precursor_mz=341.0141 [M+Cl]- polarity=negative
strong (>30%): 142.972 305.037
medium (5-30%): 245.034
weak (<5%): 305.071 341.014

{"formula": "C12H11ClN6S", "groups": "thioether; benzene ring; aryl chloride", "smiles": "Clc1ccc(SCCNc2ccc3nnnn3n2)cc1", "instrument": "Orbitrap ID-X", "collision_energy": "NCE 20"}
